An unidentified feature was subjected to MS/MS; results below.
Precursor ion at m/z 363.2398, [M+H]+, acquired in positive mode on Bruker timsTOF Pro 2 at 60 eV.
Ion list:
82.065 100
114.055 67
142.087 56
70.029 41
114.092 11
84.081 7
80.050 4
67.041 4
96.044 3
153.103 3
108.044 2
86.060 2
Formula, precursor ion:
C19H31N4O3+
m/z 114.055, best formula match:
C5H8NO2+
From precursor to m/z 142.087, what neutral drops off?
C12H19N3O
Formula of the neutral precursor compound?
C19H30N4O3
Q: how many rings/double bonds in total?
7
Candidate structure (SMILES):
CN(C)Cc1cc(OC2CCN(CCC(=O)N3CCOCC3)C2)ccn1
